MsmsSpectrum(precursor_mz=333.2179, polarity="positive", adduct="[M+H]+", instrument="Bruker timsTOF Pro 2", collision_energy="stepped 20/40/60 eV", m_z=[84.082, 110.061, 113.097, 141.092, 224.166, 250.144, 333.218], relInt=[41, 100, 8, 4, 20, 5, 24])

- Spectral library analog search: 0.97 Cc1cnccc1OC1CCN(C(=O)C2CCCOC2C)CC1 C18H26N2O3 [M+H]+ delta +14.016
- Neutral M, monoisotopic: 332.2100
- Suggest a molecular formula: C19H28N2O3
- PRECURSOR_FORMULA: C19H29N2O3+
- Interpreted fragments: 224.166 C13H22NO2+; 141.092 C8H13O2+; 113.097 C7H13O+; 110.061 C6H8NO+; 84.082 C5H10N+
- Equivalents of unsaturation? 7
- Please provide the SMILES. CCC1OCCCC1C(=O)N1CCC(Oc2ccncc2C)CC1
